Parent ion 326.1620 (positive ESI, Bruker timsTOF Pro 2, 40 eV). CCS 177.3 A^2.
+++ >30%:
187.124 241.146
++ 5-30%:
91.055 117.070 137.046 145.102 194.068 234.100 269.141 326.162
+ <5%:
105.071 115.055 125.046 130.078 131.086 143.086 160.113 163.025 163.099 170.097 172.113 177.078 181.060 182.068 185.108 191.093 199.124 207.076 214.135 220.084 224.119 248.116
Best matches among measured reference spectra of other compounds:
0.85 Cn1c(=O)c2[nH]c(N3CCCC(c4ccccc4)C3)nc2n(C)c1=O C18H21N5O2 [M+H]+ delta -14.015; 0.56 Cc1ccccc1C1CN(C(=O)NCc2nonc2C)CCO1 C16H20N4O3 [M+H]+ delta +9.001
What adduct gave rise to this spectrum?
[M+H]+
Enter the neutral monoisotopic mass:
325.1539
Candidate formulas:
C17H19N5O2 (+2.6 ppm), C9H20F5N5O2 (+3.1 ppm), C12H19F4N5O (+6.6 ppm), C14H25F2NO3S (+7.4 ppm), C14H23N5O2S (-7.8 ppm); 31 CHNOPSFCl formulas within 10 ppm
From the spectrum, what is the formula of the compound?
C17H19N5O2
Molecular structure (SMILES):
Cn1c(=O)[nH]c2nc(N3CCCC(c4ccccc4)C3)[nH]c2c1=O
